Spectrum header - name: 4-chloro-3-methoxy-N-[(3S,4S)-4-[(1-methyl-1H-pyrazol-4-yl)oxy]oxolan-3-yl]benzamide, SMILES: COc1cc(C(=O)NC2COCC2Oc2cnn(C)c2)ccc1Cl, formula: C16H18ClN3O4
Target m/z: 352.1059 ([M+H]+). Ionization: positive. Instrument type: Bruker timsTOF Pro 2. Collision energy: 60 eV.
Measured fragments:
77.038 → 1.00 "C6H5+"
77.047 → 0.14
90.047 → 0.14 "C7H6+"
111.002 → 0.65
113.015 → 0.15 "C6H6Cl+"
125.987 → 0.47
128.001 → 0.20
141.011 → 0.35 "C7H6ClO+"
144.000 → 0.17
169.006 → 0.62 "C8H6ClO2+"
Collision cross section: 181.1
